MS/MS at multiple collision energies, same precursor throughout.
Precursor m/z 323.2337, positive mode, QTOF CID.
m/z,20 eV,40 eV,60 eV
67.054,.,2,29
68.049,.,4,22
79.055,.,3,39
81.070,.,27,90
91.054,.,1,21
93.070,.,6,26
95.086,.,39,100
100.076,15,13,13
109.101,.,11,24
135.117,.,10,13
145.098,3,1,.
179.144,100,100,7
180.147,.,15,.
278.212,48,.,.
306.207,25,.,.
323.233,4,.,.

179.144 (C12H19O+) rules the low-energy spectrum, and 95.086 (C7H11+) rules the high-energy one.
{"adduct": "[M+H]+", "formula": "C18H30N2O3", "smiles": "C(C(=O)N1CC(OC)CC1C(N)=O)=C1CCC(C(C)(C)C)CC1", "name": "(2S,4S)-1-[2-(4-tert-butylcyclohexylidene)acetyl]-4-methoxypyrrolidine-2-carboxamide"}
